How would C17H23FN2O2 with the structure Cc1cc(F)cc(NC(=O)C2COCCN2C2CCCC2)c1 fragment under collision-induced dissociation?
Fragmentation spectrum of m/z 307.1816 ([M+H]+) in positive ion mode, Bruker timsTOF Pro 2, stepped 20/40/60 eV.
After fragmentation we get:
86.061 40 C4H8NO+
154.123 100 C9H16NO+
239.120 4 C12H16FN2O2+
307.182 33 C17H24FN2O2+
